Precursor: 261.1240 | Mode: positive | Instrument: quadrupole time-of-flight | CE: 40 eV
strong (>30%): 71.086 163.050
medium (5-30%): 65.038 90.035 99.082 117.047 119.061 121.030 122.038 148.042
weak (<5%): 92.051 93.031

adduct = [M+H]+
formula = C14H16N2O3
smiles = CC(C)(C)Cc1nc(-c2cccc(C(=O)O)c2)no1
